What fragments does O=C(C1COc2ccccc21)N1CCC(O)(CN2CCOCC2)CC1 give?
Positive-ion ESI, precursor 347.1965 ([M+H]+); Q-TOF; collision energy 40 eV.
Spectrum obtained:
MAJOR [over 30%]: [91.0544 [C7H7+] / 96.0810 [C6H10N+] / 119.0495 [C8H7O+]]
MODERATE [5 to 30%]: [98.0966 [C6H12N+] / 152.1070 [C9H14NO+] / 154.1229 [C9H16NO+] / 242.1173 [C15H16NO2+]]
MINOR [up to 5%]: [79.0539 [C6H7+] / 81.0572 [C5H7N+] / 94.0651 [C6H8N+] / 114.0917 [C6H12NO+] / 329.1882 [C19H25N2O3+]]
